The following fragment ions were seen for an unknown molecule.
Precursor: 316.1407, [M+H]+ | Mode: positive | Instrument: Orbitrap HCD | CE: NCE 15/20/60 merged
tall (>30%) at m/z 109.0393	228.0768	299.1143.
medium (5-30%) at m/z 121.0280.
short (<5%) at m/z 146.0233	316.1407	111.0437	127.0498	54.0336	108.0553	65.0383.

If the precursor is [M+H]+, then M = 316.1407 - 1.0073 = 315.1334 Da.
Filtering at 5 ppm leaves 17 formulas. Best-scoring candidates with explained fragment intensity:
C15H17N5O3 +0.9 ppm, 100%
C12H18FN5O4 -2.7 ppm, 66%
C10H18ClN9O +3.6 ppm, 100%
C9H18N9O2P +4.2 ppm, 100%
Tied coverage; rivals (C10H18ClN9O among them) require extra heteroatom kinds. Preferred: C15H17N5O3, +0.9 ppm, RDBE 10.
Subformula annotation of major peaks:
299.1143 C15H15N4O3+, loss of ammonia (H3N)
228.0768 C12H10N3O2+, loss of C3H8N2O
146.0233 C8H4NO2+, loss of C7H14N4O
109.0393 C5H5N2O+, loss of C10H13N3O2
The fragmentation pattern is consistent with Cn1nccc1C(=O)Nc1ccc(C(=O)NCCC(N)=O)cc1, formula C15H17N5O3.
